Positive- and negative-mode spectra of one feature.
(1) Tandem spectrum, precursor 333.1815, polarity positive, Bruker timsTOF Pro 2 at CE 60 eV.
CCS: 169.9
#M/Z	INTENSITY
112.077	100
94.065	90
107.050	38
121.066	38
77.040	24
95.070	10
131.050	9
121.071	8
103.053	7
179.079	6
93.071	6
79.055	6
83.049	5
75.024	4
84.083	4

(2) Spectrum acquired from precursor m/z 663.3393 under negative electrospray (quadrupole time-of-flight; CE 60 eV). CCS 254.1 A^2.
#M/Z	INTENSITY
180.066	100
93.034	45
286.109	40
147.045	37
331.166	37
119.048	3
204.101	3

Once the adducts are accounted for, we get 332.1742 from 333.1815 as [M+H]+; 332.1733 from 663.3393 as [2M-H]-.
Top-ranked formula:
C18H24N2O4
Annotate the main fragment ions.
from the [M+H]+ precursor, 121.066 C8H9O+; 112.077 C6H10NO+; 107.050 C7H7O+; 94.065 C6H8N+; 77.040 C6H5+
Which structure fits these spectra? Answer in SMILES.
C(=O)(CCc1ccccc1O)N1C(C(=O)N(C)C)CC2OCCC21
